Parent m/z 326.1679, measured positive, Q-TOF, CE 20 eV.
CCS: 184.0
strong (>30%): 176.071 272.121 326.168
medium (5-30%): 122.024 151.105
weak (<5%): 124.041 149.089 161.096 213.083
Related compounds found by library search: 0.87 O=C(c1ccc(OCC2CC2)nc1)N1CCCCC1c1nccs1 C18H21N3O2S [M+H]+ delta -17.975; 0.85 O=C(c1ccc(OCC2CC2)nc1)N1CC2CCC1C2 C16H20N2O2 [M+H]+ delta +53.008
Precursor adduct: [M+H]+
Formula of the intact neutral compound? C16H21F2N3O2
Q: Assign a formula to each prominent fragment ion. 272.121 C12H16F2N3O2+, 176.071 C10H10NO2+, 122.024 C6H4NO2+
What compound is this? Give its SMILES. O=C(c1ccc(OCC2CC2)nc1)N1CCN(CC(F)F)CC1
